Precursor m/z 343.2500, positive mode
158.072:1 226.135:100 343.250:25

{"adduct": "[M+H]+", "candidate_formulas": "C20H30N4O (+2.2 ppm), C15H30F4N4 (+6.0 ppm), C13H27FN10 (+6.7 ppm); 13 CHNOPSFCl formulas within 10 ppm", "formula": "C20H30N4O", "smiles": "c1(-c2ccccn2)nn(C2CCCC2)cc1CNCC(C)(O)CCC", "name": "1-({[1-cyclopentyl-3-(pyridin-2-yl)-1H-pyrazol-4-yl]methyl}amino)-2-methylpentan-2-ol", "instrument": "Bruker timsTOF Pro 2", "collision_energy": "20 eV", "ccs": "188.5"}
